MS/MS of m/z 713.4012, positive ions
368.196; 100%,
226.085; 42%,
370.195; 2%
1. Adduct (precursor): [2M+Na]+
2. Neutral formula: C19H27N3O3
3. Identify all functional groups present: amide, tertiary amine, pyridine, morpholine, pyrrolidine
4. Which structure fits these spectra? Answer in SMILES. CCC1CCc2[nH]c(=O)c(C(=O)N3CC4OCCN(C)C4C3)cc2C1
5. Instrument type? Bruker timsTOF Pro 2
6. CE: 60 eV
7. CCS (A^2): 277.6
